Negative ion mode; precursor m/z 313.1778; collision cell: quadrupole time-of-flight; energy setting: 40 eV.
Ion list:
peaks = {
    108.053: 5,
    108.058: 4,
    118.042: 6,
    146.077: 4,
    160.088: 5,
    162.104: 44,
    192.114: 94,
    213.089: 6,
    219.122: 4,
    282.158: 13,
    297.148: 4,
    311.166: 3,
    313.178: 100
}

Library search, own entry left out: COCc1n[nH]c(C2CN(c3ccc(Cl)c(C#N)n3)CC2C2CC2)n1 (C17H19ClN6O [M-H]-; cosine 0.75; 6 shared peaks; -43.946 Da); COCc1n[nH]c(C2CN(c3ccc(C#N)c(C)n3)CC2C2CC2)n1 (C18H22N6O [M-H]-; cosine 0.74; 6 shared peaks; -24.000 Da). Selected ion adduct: [M-H]-. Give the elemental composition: C16H22N6O. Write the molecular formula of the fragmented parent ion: C16H21N6O-. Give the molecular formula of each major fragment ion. 282.158 C15H18N6-; 192.114 C10H14N3O-; 162.104 C9H12N3-. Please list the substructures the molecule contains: methoxy; pyrrolidine. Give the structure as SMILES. COCc1n[nH]c(C2CN(c3nccnc3C)CC2C2CC2)n1.
